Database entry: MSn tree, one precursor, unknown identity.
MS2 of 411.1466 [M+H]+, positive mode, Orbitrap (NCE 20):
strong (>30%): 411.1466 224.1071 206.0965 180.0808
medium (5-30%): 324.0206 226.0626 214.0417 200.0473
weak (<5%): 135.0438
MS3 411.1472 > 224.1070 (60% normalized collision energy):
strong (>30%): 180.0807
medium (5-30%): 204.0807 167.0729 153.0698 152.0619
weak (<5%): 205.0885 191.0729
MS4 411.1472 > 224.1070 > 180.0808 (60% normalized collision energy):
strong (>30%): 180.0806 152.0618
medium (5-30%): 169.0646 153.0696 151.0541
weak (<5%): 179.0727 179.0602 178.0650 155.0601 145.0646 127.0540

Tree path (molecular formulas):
C23H24ClN2O3+ -(C8H10ClNO2)-> C15H14NO+ -(C2H4O)-> C13H10N+
{"formula": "C23H23ClN2O3", "smiles": "COc1cc(NCC(O)Cn2c3ccccc3c3ccccc32)c(OC)cc1Cl"}
